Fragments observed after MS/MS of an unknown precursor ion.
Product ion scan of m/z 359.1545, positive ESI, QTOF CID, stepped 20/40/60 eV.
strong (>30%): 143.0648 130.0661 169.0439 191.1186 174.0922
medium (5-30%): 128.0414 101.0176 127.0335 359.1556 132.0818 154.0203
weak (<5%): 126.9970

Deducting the [M+H]+ adduct from the precursor gives 359.1545 - 1.0073 = 358.1472 Da.
Formula: C18H22N4O2S, +2.4 ppm, RDBE 10 (one of 77 candidates at 10 ppm).
MS2 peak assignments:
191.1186 C11H15N2O+, loss of C7H8N2OS
174.0922 C11H12NO+, loss of C7H11N3OS
169.0439 C7H9N2OS+, loss of C11H14N2O
143.0648 C6H11N2S+, loss of C12H12N2O2
130.0661 C9H8N+, loss of C9H15N3O2S; indolylmethyl (quinolinium)
Bond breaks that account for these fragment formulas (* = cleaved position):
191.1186 *NC(CO)Cc1c[nH]c2ccccc12
174.0922 *C(CO)Cc1c[nH]c2ccccc12
169.0439 *C(=O)Nc1ncc(C(C)C)s1
143.0648 *Nc1ncc(C(C)C)s1
Compound: CC(C)c1cnc(NC(=O)NC(CO)Cc2c[nH]c3ccccc23)s1; Formula: C18H22N4O2S
